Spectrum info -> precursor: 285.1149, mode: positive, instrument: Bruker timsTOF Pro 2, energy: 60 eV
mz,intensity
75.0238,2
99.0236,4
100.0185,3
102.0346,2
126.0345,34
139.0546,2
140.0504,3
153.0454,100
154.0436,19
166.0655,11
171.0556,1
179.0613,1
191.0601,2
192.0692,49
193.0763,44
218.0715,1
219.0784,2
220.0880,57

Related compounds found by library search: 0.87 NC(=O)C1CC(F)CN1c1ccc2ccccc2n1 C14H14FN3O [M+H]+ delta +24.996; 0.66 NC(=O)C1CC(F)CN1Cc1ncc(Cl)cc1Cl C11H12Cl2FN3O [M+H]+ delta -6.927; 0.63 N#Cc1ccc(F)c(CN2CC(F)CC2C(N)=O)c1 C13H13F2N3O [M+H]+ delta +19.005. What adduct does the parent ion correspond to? [M+H]+. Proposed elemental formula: C15H13FN4O. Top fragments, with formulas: 193.0763 C13H9N2+; 99.0236 C5H4FO+. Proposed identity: (2S,4R)-1-(4-cyanoquinolin-2-yl)-4-fluoropyrrolidine-2-carboxamide. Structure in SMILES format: N#Cc1cc(N2CC(F)CC2C(N)=O)nc2ccccc12.
